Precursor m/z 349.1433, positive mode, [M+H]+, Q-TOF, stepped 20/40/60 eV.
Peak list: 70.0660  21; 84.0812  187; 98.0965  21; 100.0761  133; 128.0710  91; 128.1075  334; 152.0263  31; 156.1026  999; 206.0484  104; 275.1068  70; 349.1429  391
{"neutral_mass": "348.1353", "diagnostic_ions": "70.0660 = pyrrolinium (proline/pyrrolidine immonium)", "formula": "C17H21ClN4O2", "groups": "ester; tertiary amine; benzene ring; pyrrolidine; aryl chloride", "name": "ethyl (2R)-1-{[5-(4-chlorophenyl)-4-methyl-4H-1,2,4-triazol-3-yl]methyl}pyrrolidine-2-carboxylate", "smiles": "C1(C(=O)OCC)CCCN1Cc1nnc(-c2ccc(Cl)cc2)n1C"}
